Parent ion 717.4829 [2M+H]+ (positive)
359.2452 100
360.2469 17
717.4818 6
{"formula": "C20H30N4O2", "fragments": "359.2452 C20H31N4O2+", "rdbe": "8", "instrument": "Bruker timsTOF Pro 2", "collision_energy": "20 eV", "ccs": "257.6"}
